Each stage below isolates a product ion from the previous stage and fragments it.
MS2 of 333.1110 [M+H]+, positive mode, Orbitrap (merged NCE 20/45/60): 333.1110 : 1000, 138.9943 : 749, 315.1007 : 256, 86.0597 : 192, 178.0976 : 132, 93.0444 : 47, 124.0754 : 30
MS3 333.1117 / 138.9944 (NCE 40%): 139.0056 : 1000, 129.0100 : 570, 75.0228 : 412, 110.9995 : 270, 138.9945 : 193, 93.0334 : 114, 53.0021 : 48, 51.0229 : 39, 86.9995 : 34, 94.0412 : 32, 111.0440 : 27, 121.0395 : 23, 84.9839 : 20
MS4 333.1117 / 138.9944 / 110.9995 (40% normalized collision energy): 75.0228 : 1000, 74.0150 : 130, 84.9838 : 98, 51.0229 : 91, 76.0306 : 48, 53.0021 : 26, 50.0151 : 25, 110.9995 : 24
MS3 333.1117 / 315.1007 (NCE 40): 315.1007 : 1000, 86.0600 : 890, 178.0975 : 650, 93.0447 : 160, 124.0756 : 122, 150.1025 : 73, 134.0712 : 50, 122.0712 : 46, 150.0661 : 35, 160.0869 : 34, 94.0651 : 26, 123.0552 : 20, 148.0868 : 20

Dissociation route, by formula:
C16H18ClN4O2+, minus C9H14N4O gives C7H4ClO+, minus CO gives C6H4Cl+
C16H18ClN4O2+, minus H2O gives C16H16ClN4O+
{"formula": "C16H17ClN4O2", "smiles": "c1ccc(C(=O)NCc2nccc(N3CCOCC3)n2)c(Cl)c1"}
